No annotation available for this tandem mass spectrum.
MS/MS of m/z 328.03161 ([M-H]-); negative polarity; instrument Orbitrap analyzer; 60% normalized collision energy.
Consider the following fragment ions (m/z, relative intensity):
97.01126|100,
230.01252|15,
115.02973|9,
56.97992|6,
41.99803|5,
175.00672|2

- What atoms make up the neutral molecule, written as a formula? C16H12ClN3OS
- What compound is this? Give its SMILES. Cc1ccc(C(=O)Nc2cnc(-c3cccc(Cl)c3)nc2)s1
